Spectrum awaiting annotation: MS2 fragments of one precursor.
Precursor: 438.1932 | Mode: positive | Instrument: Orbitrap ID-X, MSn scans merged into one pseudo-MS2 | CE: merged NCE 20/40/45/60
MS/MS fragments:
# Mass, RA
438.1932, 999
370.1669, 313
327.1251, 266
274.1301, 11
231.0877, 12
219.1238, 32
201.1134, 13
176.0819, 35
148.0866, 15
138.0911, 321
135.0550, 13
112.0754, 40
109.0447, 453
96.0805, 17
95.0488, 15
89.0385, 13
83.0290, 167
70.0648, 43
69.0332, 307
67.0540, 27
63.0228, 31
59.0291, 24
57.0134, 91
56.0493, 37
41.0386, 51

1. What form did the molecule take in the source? [M+H]+
2. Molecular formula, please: C23H24FN5O3
3. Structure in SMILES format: Cn1c(=O)n(Cc2ccccc2F)c(=O)c2c(N3CCN(C(=O)C4CC4)CC3)ccnc21
